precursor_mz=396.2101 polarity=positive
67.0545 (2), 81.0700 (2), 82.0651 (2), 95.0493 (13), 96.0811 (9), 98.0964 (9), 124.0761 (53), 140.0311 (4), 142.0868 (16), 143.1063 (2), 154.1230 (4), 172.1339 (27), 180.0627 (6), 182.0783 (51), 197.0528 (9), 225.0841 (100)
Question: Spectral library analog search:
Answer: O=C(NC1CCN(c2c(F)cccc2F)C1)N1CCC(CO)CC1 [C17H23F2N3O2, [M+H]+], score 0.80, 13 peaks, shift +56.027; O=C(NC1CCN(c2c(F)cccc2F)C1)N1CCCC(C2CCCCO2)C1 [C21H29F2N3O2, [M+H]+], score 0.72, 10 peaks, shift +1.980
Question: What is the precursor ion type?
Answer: [M+H]+
Question: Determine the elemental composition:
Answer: C20H27F2N3O3
Question: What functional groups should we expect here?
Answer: alcohol; aniline nitrogen; urea; benzene ring; piperidine; pyrrolidine; aryl fluoride
Question: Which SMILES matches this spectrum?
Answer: O=C(NC1CCN(c2c(F)cccc2F)C1)N1CCC2(CC1)CC(O)CCO2
Question: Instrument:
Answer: Bruker timsTOF Pro 2
Question: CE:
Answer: 40 eV
Question: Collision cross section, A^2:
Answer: 195.8
